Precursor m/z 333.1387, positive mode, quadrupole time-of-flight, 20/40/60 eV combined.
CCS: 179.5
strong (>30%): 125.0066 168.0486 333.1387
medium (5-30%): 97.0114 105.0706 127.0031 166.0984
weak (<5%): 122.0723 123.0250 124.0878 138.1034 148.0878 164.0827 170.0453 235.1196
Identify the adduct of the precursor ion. [M+H]+. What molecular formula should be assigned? C16H20N4O2S. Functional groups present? amide, aniline nitrogen, morpholine, thiophene, pyrimidine. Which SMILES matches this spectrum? Cc1ccc(C(=O)N2CCOC(c3ccnc(N(C)C)n3)C2)s1.
